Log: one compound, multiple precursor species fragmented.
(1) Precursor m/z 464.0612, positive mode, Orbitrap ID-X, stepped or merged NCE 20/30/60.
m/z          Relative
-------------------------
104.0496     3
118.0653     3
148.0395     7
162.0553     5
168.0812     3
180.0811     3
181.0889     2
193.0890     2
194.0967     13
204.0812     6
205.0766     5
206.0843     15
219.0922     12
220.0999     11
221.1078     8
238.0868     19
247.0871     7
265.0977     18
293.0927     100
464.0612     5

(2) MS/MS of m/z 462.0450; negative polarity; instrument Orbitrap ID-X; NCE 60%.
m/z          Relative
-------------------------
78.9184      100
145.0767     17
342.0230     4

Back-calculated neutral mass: 463.0539 from 464.0612 as [M+H]+, 463.0523 from 462.0450 as [M-H]-.
{"formula": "C23H18BrN3O3", "fragments": "from the [M-H]- precursor, 342.0230 C16H13BrN3O-; 145.0767 C9H9N2-; 78.9184 Br-", "smiles": "OC(=O)c1ccc(-n2c(C)cc(C=C(C#N)C(=O)Nc3cccc(Br)c3)c2C)cc1"}
